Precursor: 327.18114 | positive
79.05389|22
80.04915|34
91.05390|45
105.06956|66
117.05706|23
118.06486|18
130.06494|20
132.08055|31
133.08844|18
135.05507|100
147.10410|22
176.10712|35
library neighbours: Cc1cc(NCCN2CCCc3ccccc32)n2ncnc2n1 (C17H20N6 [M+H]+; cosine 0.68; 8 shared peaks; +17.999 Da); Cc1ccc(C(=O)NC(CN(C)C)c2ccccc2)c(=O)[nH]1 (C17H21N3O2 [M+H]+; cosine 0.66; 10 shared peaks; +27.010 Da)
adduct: [M+H]+
neutral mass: 326.1743
formula: C18H22N4O2
fragments: 176.10712 C11H14NO+, 147.10410 C10H13N+, 135.05507 C7H7N2O+, 132.08055 C9H10N+, 117.05706 C8H7N+, 91.05390 C7H7+, 80.04915 C5H6N+, 79.05389 C6H7+
groups: amide, aniline nitrogen, benzene ring, pyridine, morpholine
smiles: C(NC(=O)c1ccc(NC)nc1)c1cccc(N2CCOCC2)c1
instrument: Orbitrap ID-X
collision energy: NCE 60
